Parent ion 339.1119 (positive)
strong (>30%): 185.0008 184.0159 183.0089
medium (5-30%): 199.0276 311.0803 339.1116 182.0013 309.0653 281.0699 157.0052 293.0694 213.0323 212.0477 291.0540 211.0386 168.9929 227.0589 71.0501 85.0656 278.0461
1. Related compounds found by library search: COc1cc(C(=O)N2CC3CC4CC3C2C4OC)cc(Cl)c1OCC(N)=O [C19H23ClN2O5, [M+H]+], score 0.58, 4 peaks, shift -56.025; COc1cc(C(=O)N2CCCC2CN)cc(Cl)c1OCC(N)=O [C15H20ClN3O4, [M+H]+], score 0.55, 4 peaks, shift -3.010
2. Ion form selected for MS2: [M+H]+
3. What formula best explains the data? C16H19ClN2O4
4. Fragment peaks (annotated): 311.0803 C14H16ClN2O4+, 309.0653 C14H14ClN2O4+, 293.0694 C14H14ClN2O3+, 291.0540 C14H12ClN2O3+, 281.0699 C13H14ClN2O3+, 227.0589 C10H12ClN2O2+, 199.0276 C8H8ClN2O2+, 157.0052 C7H6ClO2+
5. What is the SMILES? CCOc1c(Cl)cc(-c2nnc(C3CCCOC3)o2)cc1OC
6. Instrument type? Bruker timsTOF Pro 2
7. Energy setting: 40 eV
8. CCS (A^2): 184.2
